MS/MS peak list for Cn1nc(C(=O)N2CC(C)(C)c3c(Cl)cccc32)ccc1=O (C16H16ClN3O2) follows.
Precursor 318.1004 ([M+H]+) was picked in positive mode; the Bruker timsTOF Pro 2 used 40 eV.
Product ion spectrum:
109.029 3
111.056 6 C5H7N2O+
130.066 11 C9H8N+
131.073 43 C9H9N+
137.035 6 C6H5N2O2+
139.051 3
144.081 6 C10H10N+
145.089 18 C10H11N+
152.027 3
162.011 6 C9H5ClN+
166.006 53 C8H5ClNO+
166.042 100 C9H9ClN+
173.084 4
180.022 15
180.058 19 C10H11ClN+
193.029 3
208.053 7 C11H11ClNO+
318.101 10 C16H17ClN3O2+
CCS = 179.8
